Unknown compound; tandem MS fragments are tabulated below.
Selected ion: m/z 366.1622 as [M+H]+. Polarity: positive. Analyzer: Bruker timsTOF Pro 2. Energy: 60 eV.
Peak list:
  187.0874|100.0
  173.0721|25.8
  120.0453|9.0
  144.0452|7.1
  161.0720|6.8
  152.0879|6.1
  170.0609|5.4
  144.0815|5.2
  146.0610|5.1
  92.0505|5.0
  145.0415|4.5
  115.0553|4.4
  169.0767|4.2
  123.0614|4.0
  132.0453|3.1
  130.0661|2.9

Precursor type [M+H]+; M(neutral) = 366.1622 - 1.0073 = 365.1549 Da.
formula_candidates=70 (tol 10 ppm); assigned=C21H20FN3O2; error=+2.7 ppm; rdbe=13
Diagnostic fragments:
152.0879 C9H11FN+, loss of C12H10N2O2
123.0614 C8H8F+, loss of C13H13N3O2
Annotation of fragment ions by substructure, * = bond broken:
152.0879 *N1CCc2cc(F)ccc2C1
The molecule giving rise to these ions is O=C(CCCc1nc2ccccc2c(=O)[nH]1)N1CCc2cc(F)ccc2C1 (C21H20FN3O2).
